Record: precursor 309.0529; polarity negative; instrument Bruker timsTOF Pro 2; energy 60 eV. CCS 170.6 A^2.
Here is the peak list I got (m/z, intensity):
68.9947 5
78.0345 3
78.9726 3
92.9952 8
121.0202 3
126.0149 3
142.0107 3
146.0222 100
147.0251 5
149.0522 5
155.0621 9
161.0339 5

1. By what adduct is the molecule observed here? [M-H]-
2. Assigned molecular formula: C11H13F3N2O3S
3. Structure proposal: O=S(=O)(NCC1CCCO1)c1cccnc1C(F)(F)F
